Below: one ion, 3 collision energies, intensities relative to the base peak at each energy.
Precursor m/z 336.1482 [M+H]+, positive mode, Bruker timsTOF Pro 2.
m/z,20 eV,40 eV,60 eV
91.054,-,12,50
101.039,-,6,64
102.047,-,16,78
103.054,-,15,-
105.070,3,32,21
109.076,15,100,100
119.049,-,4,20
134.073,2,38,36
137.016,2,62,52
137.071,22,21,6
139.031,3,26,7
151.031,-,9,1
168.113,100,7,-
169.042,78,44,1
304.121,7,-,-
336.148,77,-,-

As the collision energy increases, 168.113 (C8H14N3O+) gives way to 109.076 (C6H9N2+) as the dominant ion.
{"fragments": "169.042 C9H10ClO+, 168.113 C8H14N3O+, 139.031 C8H8Cl+, 137.071 C7H9N2O+, 137.016 C8H6Cl+, 119.049 C8H7O+, 109.076 C6H9N2+, 105.070 C8H9+", "formula": "C17H22ClN3O2", "smiles": "COCC(c1ccc(Cl)cc1)N(C)C(=O)Cc1c(C)n[nH]c1C"}
